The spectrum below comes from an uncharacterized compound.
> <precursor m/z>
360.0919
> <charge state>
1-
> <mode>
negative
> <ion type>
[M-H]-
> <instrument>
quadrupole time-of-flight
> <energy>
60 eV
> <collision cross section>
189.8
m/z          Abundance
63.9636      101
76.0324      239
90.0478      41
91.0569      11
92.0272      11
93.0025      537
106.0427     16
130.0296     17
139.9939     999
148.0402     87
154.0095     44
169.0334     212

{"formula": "C18H19NO5S", "smiles": "CCS(=O)(=O)c1ccc(C(=O)N(CC(=O)O)Cc2ccccc2)cc1"}
